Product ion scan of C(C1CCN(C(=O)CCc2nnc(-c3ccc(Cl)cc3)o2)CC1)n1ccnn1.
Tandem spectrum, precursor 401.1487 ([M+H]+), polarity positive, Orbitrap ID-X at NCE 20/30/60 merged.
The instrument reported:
98.096; 38 / 137.015; 10 / 138.011; 11 / 138.994; 29 / 164.026; 53 / 165.021; 11 / 235.027; 100 / 401.149; 19
